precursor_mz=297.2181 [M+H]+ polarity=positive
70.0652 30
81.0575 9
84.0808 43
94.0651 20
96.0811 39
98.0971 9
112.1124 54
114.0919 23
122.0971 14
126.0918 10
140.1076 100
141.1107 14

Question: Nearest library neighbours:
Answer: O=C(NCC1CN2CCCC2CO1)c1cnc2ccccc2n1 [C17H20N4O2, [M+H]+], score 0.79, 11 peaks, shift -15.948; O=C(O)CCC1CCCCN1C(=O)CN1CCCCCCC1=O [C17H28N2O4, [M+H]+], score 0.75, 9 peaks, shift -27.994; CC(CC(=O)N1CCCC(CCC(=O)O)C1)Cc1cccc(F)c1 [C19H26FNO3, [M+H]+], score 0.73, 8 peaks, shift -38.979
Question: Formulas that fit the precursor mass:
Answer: C13H29FN2O4 (-1.1 ppm), C16H28N2O3 (+2.8 ppm), C16H28F4 (-6.4 ppm), C16H31ClF2 (+8.7 ppm); 11 CHNOPSFCl formulas within 10 ppm
Question: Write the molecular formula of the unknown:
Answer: C16H28N2O3
Question: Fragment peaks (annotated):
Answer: 140.1076 C8H14NO+, 112.1124 C7H14N+, 84.0808 C5H10N+
Question: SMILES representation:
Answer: O=C(COC1CCCCC1)NCC1CN2CCCC2CO1
Question: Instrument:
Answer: Bruker timsTOF Pro 2
Question: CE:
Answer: 60 eV
Question: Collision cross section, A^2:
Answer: 182.7
